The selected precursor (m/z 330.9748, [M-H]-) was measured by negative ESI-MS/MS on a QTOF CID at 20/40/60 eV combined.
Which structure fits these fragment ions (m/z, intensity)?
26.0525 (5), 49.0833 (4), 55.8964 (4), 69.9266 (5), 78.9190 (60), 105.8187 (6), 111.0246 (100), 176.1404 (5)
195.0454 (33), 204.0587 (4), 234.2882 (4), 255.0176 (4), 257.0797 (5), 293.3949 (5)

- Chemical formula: C11H13BrN2O3S
- What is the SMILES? CCC(=O)N1CCc2cc(Br)c(S(N)(=O)=O)cc21
